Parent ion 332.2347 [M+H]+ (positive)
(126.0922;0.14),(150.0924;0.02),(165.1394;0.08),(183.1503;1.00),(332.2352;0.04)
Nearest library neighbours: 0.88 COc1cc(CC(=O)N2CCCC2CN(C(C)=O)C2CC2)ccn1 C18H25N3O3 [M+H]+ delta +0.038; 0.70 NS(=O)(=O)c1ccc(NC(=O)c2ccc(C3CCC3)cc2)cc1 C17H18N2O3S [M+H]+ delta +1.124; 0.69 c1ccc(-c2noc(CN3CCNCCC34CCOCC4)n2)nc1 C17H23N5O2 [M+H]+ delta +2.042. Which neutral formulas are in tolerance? C17H34NO3P (-0.6 ppm), C16H30FN3O3 (+0.9 ppm), C19H29N3O2 (+4.4 ppm), C16H33N3O2S (-5.8 ppm); 13 CHNOPSFCl formulas within 10 ppm. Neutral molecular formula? C19H29N3O2. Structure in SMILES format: CC(=O)N(CC1CCCN1C(=O)c1cc(CC(C)C)c[nH]1)C1CC1. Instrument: Bruker timsTOF Pro 2. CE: 20 eV.
